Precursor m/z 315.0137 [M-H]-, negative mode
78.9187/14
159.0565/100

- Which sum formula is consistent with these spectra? C15H13BrN2O
- Predicted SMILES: CC1(c2ccc(Br)cc2)NC(=O)c2ccccc2N1
- Name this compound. 2-(4-bromophenyl)-2-methyl-2,3-dihydro-4(1H)-quinazolinone
- Instrument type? Orbitrap ID-X
- Collision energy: NCE 30
